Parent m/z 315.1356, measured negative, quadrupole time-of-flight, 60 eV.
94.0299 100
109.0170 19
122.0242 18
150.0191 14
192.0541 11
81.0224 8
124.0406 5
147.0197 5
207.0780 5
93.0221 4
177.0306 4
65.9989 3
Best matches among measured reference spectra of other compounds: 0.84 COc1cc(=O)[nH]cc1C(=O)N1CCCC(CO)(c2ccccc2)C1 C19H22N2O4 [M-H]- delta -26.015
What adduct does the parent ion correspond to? [M-H]-
Monoisotopic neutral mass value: 316.1423
Deduce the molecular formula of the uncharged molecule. C17H20N2O4
Product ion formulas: 192.0541 C9H8N2O3-, 150.0191 C7H4NO3-, 147.0197 C7H3N2O2-, 124.0406 C6H6NO2-, 122.0242 C6H4NO2-, 109.0170 C5H3NO2-, 94.0299 C5H4NO-, 81.0224 C4H3NO-
Neutral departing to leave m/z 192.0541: C8H11O
SMILES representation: COc1cc(=O)[nH]cc1C(=O)N(C)C(C)Cc1ccc(O)cc1
Which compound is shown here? N-[1-(4-hydroxyphenyl)propan-2-yl]-4-methoxy-N-methyl-6-oxo-1,6-dihydropyridine-3-carboxamide
